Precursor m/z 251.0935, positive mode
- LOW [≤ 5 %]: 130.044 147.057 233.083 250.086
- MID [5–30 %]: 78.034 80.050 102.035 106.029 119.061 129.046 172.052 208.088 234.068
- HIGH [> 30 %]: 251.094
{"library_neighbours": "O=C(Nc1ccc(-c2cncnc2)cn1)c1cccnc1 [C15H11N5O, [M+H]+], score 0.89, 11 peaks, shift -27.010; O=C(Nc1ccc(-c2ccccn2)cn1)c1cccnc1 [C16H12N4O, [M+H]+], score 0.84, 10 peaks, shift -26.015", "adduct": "[M+H]+", "neutral_mass": "250.0855", "formula": "C14H10N4O", "smiles": "O=C(Nc1cnc2ccccc2n1)c1cccnc1", "instrument": "Bruker timsTOF Pro 2", "collision_energy": "20/40/60 eV combined", "ccs": "157.8"}
